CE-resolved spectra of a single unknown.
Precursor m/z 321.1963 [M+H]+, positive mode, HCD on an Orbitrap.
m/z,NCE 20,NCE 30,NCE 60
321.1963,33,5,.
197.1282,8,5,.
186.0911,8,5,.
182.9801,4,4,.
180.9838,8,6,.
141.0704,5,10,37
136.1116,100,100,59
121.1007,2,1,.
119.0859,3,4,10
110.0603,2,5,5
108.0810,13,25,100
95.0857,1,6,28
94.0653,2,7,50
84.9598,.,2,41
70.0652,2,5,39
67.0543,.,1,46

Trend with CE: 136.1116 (C9H14N+) dominant early, 108.0810 (C7H10N+) dominant late.
{"fragments": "141.0704 C11H9+, 136.1116 C9H14N+, 119.0859 C9H11+, 108.0810 C7H10N+, 95.0857 C7H11+, 70.0652 C4H8N+, 67.0543 C5H7+", "formula": "C21H24N2O", "smiles": "CC(=NNC(=O)Cc1cccc2ccccc12)C1CC2CCC1C2"}
